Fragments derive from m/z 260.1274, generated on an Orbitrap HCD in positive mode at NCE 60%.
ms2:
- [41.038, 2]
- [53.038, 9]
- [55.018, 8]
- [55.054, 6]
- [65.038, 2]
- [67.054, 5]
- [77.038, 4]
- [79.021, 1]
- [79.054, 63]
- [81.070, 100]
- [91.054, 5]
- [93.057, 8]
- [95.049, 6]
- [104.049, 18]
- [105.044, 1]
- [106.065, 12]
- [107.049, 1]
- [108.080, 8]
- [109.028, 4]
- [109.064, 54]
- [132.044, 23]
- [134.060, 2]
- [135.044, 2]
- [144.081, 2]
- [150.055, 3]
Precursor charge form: [M+H]+. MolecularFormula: C15H17NO3. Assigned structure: Cc1ccc(NC(=O)C2C3CCCC32)cc1C(=O)O.
